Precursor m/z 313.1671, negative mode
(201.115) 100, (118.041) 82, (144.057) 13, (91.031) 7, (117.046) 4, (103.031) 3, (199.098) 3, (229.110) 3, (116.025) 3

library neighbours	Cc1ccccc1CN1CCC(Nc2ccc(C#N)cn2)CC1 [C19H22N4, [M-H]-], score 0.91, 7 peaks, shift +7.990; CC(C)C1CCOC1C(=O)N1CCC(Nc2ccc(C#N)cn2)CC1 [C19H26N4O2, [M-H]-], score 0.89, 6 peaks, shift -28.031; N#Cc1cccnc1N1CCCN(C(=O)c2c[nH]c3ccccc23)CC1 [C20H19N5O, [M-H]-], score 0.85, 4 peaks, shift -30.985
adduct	[M-H]-
neutral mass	314.1743
formula	C17H22N4O2
precursor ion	C17H21N4O2-
fragments	201.115 C11H13N4-; 144.057 C8H6N3-; 118.041 C6H4N3-; 117.046 C7H5N2-; 91.031 C5H3N2-
smiles	CC(O)(C(=O)N1CCC(Nc2ccc(C#N)cn2)CC1)C1CC1
instrument	Bruker timsTOF Pro 2
collision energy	40 eV
ccs	181.4
